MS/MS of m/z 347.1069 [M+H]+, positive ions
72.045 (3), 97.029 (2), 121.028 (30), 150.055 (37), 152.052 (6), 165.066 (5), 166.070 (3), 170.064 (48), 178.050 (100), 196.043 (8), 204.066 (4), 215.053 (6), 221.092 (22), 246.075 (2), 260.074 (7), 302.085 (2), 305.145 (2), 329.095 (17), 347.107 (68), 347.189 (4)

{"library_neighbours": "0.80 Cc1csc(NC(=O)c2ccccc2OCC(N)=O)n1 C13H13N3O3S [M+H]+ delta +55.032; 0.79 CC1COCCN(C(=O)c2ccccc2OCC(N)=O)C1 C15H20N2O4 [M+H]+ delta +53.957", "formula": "C17H18N2O4S", "fragments": "178.050 C9H8NO3+; 170.064 C8H12NOS+; 150.055 C8H8NO2+", "groups": "amide, benzene ring, morpholine, thiophene", "smiles": "NC(=O)COc1ccccc1C(=O)N1CCOC(c2ccsc2)C1", "instrument": "Bruker timsTOF Pro 2", "collision_energy": "20 eV", "ccs": "180.8"}
